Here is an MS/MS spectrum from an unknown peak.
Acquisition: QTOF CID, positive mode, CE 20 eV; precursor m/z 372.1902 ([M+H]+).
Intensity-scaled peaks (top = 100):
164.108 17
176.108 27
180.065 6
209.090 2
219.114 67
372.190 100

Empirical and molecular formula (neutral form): C18H24F3N3O2
Top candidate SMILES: O=C(NCc1ccccc1N1CCOCC1)N1CCCC(C(F)(F)F)C1
